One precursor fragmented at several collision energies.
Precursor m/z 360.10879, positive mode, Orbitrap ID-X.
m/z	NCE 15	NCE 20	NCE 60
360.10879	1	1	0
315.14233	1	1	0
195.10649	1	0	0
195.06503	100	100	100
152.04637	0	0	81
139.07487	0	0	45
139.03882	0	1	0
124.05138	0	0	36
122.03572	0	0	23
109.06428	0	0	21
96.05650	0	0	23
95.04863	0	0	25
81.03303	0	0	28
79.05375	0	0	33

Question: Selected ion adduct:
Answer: [M+H]+
Question: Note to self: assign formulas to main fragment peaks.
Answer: 195.06503 C10H11O4+, 152.04637 C8H8O3+, 139.07487 C8H11O2+, 124.05138 C7H8O2+, 122.03572 C7H6O2+, 109.06428 C7H9O+
Question: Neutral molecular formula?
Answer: C18H17NO7
Question: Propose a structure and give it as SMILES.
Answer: COc1cc(C(=O)OCc2cc(-c3ccco3)on2)cc(OC)c1OC
